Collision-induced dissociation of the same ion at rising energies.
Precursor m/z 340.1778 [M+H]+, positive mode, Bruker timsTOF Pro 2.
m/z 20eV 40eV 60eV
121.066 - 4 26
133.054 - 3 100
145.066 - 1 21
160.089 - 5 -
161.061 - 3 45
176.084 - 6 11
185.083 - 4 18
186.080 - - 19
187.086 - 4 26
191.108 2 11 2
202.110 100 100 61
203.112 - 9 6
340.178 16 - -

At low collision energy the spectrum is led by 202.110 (C10H12N5+); at high energy, 133.054 (C8H7NO+) takes over.
Key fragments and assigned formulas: 202.110 C10H12N5+; 191.108 C12H15O2+; 186.080 C9H8N5+; 185.083 C10H9N4+; 161.061 C10H9O2+; 145.066 C10H9O+; 133.054 C8H7NO+; 121.066 C8H9O+. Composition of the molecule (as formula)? C18H21N5O2. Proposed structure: COc1ccc(C2CCCN2c2ncnc3c2cnn3C)c(OC)c1.
